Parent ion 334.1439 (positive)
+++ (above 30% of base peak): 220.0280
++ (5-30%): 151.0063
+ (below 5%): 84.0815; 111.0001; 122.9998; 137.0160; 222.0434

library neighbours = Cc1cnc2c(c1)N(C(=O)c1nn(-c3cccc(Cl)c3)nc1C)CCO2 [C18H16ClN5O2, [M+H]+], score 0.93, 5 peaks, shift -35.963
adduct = [M+H]+
neutral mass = 333.1356
candidate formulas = C16H20ClN5O (+3.0 ppm), C11H25F2N3O2S2 (+3.0 ppm), C16H28ClNS2 (+4.4 ppm), C19H18F3NO (+7.7 ppm), C12H26F2NO3PS (+8.2 ppm); 55 CHNOPSFCl formulas within 10 ppm
formula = C16H20ClN5O
groups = amide; secondary amine; benzene ring; pyrrolidine; aryl chloride
smiles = CNCC1CCN(C(=O)c2nn(-c3cccc(Cl)c3)nc2C)C1
instrument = Bruker timsTOF Pro 2
collision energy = 40 eV
ccs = 182.6
